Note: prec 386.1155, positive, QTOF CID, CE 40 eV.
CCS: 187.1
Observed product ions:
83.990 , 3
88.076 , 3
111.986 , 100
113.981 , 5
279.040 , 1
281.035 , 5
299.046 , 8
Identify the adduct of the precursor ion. [M+H]+
What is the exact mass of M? 385.1072
Looking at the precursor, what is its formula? C17H19F3N3O2S+
Can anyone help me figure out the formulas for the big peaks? 299.046 C13H10F3N2OS+, 281.035 C13H8F3N2S+, 111.986 C4H2NOS+
The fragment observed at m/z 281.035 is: C13H8F3N2S+
NEUTRAL_LOSSES: C4H9NO (morpholine) to 299.046
Molecular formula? C17H18F3N3O2S
What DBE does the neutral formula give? 9
What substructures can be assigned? amide, tertiary amine, benzene ring, morpholine, thiazole, trifluoromethyl
Annotated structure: n1cscc1C(=O)NCC(c1ccc(C(F)(F)F)cc1)N1CCOCC1
